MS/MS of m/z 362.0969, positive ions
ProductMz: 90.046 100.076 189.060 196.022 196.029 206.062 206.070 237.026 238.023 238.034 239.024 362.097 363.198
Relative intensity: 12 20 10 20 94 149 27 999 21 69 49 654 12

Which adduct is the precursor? [M+Na]+. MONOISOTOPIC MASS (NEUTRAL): 339.1075. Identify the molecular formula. C15H21N3O2S2. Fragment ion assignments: 238.034 C9H13NNaOS2+, 237.026 C9H12NNaOS2+. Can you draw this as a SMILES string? CC(C)c1noc(CS(=O)Cc2csc(C3CCCC3)n2)n1. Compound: 5-{[(2-cyclopentyl-1,3-thiazol-4-yl)methanesulfinyl]methyl}-3-(propan-2-yl)-1,2,4-oxadiazole. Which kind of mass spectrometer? Bruker timsTOF Pro 2. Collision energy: 20/40/60 eV combined. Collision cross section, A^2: 180.0.
